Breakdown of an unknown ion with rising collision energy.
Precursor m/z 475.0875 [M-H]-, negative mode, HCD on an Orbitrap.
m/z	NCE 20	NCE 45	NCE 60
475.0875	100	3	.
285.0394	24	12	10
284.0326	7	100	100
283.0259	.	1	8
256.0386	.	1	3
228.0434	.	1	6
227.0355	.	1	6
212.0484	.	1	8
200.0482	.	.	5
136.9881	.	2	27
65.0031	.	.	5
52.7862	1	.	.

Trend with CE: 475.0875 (C22H19O12-) dominant early, 284.0326 (C15H8O6-) dominant late.
Can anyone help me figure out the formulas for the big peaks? 285.0394 C15H9O6-; 284.0326 C15H8O6-; 136.9881 C6HO4-. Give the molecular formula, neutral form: C22H20O12. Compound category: Phenylpropanoids and polyketides > Flavonoids. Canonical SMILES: Oc1c(OC2OC(C(=O)OC)C(O)C(O)C2O)cc2oc(-c3ccc(O)cc3)cc(=O)c2c1O. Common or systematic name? Scutellarin methylester. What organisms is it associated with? Scoparia dulcis.
